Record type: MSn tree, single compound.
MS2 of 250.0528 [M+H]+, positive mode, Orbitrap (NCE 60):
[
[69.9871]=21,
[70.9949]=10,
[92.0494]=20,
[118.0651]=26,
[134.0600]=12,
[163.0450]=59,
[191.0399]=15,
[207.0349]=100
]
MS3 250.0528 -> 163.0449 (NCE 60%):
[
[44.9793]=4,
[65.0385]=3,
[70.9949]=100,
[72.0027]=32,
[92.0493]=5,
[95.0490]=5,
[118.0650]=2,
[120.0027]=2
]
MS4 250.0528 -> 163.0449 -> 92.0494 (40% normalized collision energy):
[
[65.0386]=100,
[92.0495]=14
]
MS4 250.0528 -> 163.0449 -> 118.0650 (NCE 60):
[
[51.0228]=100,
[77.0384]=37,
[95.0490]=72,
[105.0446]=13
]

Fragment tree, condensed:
C12H12NO3S+ -(C3H3O3)-> C9H9NS+ -(CHS)-> C8H8N+
formula	C12H11NO3S
smiles	COc1ccc(-c2nc(C)c(C(=O)O)s2)cc1
